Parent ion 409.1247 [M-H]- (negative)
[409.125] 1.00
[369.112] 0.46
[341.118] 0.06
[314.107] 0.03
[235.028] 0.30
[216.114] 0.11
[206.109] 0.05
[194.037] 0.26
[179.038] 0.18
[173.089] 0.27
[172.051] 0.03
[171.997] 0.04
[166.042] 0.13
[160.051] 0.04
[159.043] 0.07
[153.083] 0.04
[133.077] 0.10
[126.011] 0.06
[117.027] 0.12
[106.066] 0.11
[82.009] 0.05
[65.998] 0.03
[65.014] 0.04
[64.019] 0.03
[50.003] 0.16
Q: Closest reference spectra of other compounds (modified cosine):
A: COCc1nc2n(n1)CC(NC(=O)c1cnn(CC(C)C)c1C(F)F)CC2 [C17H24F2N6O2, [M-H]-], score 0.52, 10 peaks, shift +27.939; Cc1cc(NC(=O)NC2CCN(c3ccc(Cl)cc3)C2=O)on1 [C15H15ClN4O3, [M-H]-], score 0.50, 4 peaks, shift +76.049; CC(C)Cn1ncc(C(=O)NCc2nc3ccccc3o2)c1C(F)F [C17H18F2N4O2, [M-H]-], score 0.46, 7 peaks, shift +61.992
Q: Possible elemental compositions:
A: C19H21ClF2N4O2 (-0.3 ppm), C12H20F6N6OS (-0.9 ppm), C16H30ClF3O2S2 (-2.0 ppm), C11H28ClFN6O3S2 (-4.2 ppm), C18H26Cl2F2N2O2 (-4.8 ppm); 97 CHNOPSFCl formulas within 5 ppm
Q: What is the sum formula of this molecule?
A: C19H21ClF2N4O2
Q: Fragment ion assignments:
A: 369.112 C19H18ClN4O2-; 235.028 C11H8ClN2O2-; 194.037 C8H5FN3O2-; 173.089 C8H11F2N2-; 50.003 C3N-
Q: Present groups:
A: amide, lactam, benzene ring, pyrazole, aryl chloride
Q: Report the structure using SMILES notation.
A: CC(C)Cn1ncc(C(=O)NC2CCN(c3ccc(Cl)cc3)C2=O)c1C(F)F
Q: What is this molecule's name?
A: N-[1-(4-chlorophenyl)-2-oxopyrrolidin-3-yl]-5-(difluoromethyl)-1-(2-methylpropyl)-1H-pyrazole-4-carboxamide
Q: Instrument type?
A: Orbitrap ID-X
Q: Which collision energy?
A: stepped or merged NCE 20/30/60
